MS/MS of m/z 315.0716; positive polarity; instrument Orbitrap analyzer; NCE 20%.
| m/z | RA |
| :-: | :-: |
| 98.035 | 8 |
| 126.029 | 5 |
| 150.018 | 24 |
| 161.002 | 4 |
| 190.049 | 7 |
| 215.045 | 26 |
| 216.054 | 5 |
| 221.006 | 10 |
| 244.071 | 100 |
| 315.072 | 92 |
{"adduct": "[M+H]+", "candidate_formulas": "C8H19N4O3PS2 (+2.2 ppm), C11H16F2O6S (+2.4 ppm), C14H10N4O5 (-2.5 ppm), C10H6F4N8 (-2.6 ppm), C7H15F5N4S2 (-4.8 ppm); 32 CHNOPSFCl formulas within 5 ppm", "formula": "C14H10N4O5", "class": "Imidazolidines", "name": "dantrolene", "smiles": "c1cc(-c2ccc(C=NN3CC(=O)NC3=O)o2)ccc1[N+](=O)[O-]"}
